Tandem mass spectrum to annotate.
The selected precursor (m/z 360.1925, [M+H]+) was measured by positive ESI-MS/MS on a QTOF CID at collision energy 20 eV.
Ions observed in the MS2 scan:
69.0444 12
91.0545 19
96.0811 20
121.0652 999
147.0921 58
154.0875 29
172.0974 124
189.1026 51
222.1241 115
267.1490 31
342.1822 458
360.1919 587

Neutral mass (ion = [M+H]+): 360.1925 - 1.0073 = 359.1852 Da.
Only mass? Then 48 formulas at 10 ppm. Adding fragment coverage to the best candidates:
C12H25N9O2S +0.1 ppm, 100%
C19H25N3O4 +2.0 ppm, 100%
C13H26N7O3P +4.9 ppm, 100%
C12H22FN9O3 +6.3 ppm, 100%
Tied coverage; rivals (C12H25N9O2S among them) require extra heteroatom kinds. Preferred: C19H25N3O4, +2.0 ppm, RDBE 9.
Which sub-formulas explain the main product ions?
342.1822 C19H24N3O3+, loss of water (H2O)
222.1241 C11H16N3O2+, loss of C8H10O2
172.0974 C8H14NO3+, loss of C11H12N2O
147.0921 C9H11N2+, loss of C10H15NO4
121.0652 C8H9O+, loss of C11H17N3O3
Suggested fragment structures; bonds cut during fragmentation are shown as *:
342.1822 *C1CC(Cn2cccn2)CC1NC(=O)COCc1cccc(OC)c1
222.1241 *CC(=O)NC1CC(Cn2cccn2)CC1O
147.0921 *C1CC(Cn2cccn2)CC1*
121.0652 *Cc1cccc(OC)c1
Matched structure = rac-N-[(1R,2R)-2-hydroxy-4-[(1H-pyrazol-1-yl)methyl]cyclopentyl]-2-[(3-methoxyphenyl)methoxy]acetamide, C19H25N3O4, COc1cccc(COCC(=O)NC2CC(Cn3cccn3)CC2O)c1
